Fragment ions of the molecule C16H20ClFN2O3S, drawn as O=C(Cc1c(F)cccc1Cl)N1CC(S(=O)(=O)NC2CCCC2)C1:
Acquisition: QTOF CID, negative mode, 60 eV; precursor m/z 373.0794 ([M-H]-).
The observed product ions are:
64.970 : 331
148.044 : 699
150.011 : 334
165.000 : 708
166.008 : 507
178.006 : 999
203.087 : 254
204.022 : 625
Collision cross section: 189.4
